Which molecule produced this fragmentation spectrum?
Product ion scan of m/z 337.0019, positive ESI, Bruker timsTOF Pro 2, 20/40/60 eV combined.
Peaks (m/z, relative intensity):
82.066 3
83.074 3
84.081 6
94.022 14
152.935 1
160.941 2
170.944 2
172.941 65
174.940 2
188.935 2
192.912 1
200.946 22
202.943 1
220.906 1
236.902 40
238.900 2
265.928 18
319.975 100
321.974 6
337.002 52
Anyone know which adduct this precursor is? [M+H]+. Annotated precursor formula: C11H15BrFN2O2S+. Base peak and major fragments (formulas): 319.975 C11H12BrFNO2S+, 265.928 C7H6BrFNO2S+, 236.902 C6H3BrFO2S+, 172.941 C6H3BrF+, 94.022 C6H3F+. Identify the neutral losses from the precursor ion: H3N (ammonia) to 319.975. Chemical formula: C11H14BrFN2O2S. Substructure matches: primary amine; sulfonamide; benzene ring; pyrrolidine; aryl fluoride; aryl bromide. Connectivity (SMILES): NCC1CCCN1S(=O)(=O)c1cc(Br)ccc1F.
